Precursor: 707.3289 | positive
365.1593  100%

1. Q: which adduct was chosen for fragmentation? [2M+Na]+
2. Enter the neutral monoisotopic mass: 342.1692
3. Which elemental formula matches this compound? C18H22N4O3
4. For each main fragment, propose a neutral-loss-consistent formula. 365.1593 C18H22N4NaO3+
5. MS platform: Bruker timsTOF Pro 2
6. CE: stepped 20/40/60 eV
7. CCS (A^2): 277.5
